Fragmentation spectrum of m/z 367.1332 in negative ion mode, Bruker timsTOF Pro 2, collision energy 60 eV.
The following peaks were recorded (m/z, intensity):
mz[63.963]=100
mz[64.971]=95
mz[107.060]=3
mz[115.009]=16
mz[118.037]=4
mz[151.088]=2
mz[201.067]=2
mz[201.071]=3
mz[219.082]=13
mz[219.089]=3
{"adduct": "[M-H]-", "neutral_mass": "368.1406", "candidate_formulas": "C17H24N2O5S (-0.3 ppm), C11H22F5N4O2P (+1.1 ppm), C12H25ClN6O3S (+2.0 ppm), C14H26Cl2N4O3 (+6.2 ppm); 99 CHNOPSFCl formulas within 10 ppm", "formula": "C17H24N2O5S", "fragments": "107.060 C6H7N2-, 64.971 HO2S-, 63.963 O2S-", "smiles": "Cc1cc(C(=O)O)cc(S(=O)(=O)NCC2(N3CCOCC3)CC2)c1C"}
